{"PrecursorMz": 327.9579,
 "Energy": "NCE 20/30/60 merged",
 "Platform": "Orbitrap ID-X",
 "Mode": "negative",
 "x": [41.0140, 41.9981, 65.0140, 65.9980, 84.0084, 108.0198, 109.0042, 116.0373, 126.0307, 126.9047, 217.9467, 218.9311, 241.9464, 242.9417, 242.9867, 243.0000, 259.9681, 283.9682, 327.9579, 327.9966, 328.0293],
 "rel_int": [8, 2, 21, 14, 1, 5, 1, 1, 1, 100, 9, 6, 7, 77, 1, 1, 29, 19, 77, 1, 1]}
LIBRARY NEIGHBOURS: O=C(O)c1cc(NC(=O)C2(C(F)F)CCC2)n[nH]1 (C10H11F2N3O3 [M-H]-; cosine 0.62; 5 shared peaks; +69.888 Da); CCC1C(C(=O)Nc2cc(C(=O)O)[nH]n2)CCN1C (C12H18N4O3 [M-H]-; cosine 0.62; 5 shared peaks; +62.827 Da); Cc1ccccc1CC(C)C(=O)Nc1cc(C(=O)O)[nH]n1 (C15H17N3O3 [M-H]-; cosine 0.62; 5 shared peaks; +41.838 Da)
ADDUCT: [M-H]-
FORMULA: C10H8IN3O2
FRAGMENTS: 283.9682 C9H7IN3-, 218.9311 C6H4IO-, 126.9047 I-, 108.0198 C4H2N3O-, 65.0140 C3HN2-
SMILES: Nc1nc(Oc2ccc(I)cc2)cc(=O)[nH]1
NAME: 2-amino-6-(4-iodophenoxy)-4-pyrimidinol
